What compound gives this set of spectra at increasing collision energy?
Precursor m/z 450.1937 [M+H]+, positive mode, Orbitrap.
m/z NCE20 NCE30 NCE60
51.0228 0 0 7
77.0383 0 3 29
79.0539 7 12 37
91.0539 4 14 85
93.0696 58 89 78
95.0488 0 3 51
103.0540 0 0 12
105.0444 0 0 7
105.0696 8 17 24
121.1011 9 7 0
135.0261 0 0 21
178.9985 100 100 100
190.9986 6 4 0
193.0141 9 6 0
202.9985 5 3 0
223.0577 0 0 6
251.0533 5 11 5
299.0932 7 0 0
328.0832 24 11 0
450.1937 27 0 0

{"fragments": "328.0832 C18H18NOS2+, 178.9985 C9H7S2+, 105.0696 C8H9+, 103.0540 C8H7+, 95.0488 C6H7O+, 93.0696 C7H9+, 91.0539 C7H7+, 79.0539 C6H7+", "formula": "C27H31NOS2", "smiles": "CCN(CC=CC#CC(C)(C)C)Cc1cccc(OCc2cc(-c3ccsc3)cs2)c1"}
